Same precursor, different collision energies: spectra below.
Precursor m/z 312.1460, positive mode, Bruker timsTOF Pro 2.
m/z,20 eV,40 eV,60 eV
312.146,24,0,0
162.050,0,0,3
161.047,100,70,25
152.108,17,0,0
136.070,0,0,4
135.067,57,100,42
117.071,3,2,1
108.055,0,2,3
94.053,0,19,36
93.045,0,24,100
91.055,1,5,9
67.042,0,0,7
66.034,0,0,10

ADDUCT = [M+H]+
FRAGMENTS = 161.047 C7H5N4O+; 152.108 C9H14NO+; 135.067 C6H7N4+
FORMULA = C16H17N5O2
SMILES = O=C(Nc1nnc2ccccn12)NC(CO)Cc1ccccc1
NAME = 1-[(2S)-1-hydroxy-3-phenylpropan-2-yl]-3-{[1,2,4]triazolo[4,3-a]pyridin-3-yl}urea
